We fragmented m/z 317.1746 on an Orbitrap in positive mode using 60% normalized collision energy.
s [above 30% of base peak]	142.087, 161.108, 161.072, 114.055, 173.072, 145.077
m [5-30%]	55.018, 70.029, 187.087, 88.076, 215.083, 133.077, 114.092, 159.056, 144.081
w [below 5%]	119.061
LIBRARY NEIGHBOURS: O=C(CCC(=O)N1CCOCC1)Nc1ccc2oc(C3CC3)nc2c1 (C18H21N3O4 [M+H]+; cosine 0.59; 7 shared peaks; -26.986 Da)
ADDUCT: [M]+
CANDIDATE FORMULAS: C14H24FN3O4 (+0.2 ppm), C8H25FN7O3P (+3.5 ppm), C17H23N3O3 (+3.8 ppm), C15H20FN7 (-4.0 ppm), C17H23F4N (-4.8 ppm); 12 CHNOPSFCl formulas within 5 ppm
FORMULA: C17H23N3O3
FRAGMENTS: 173.072 C10H9N2O+, 161.108 C10H13N2+, 161.072 C9H9N2O+, 142.087 C7H12NO2+, 114.055 C5H8NO2+
GROUPS: amide; lactam; aniline nitrogen; benzene ring; morpholine
SMILES: CC1(C)Nc2ccccc2N(CCC(=O)N2CCOCC2)C1=O
